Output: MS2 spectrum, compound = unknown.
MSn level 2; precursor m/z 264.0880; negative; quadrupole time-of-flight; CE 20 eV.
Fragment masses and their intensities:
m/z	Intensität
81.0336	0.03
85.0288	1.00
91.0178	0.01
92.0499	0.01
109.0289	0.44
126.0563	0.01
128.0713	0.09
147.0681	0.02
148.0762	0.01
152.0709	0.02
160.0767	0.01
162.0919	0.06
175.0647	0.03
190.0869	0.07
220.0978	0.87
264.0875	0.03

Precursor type [M-H]-; M(neutral) = 264.0880 + 1.0073 = 265.0953 Da.
Q: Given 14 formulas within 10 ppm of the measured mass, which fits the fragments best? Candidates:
C13H15NO5 +1.0 ppm, 99%
C11H17F2NO2S +1.8 ppm, 95%
C10H16FNO6 -3.4 ppm, 96%
C8H16ClN5O3 +4.2 ppm, 99%
C7H16N5O4P +4.9 ppm, 99%
Tie-break: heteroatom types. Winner C13H15NO5 (+1.0 ppm, RDBE 7); runner-up C8H16ClN5O3 needs more element kinds.
Sub-formulas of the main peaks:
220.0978 C12H14NO3-, loss of carbon dioxide (CO2)
190.0869 C11H12NO2-, loss of C2H2O3
175.0647 C10H9NO2-, loss of C3H5O3
162.0919 C10H12NO-, loss of C3H2O4
128.0713 C6H10NO2-, loss of C7H4O3
109.0289 C6H5O2-, loss of C7H9NO3
85.0288 C4H5O2-, loss of C9H9NO3
Q: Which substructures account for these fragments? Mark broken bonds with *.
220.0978 *C1(C(=O)N2CCOC(c3ccco3)C2)CC1
85.0288 *C1(C(=O)O)CC1
Compound: O=C(O)C1(C(=O)N2CCOC(c3ccco3)C2)CC1; Formula: C13H15NO5
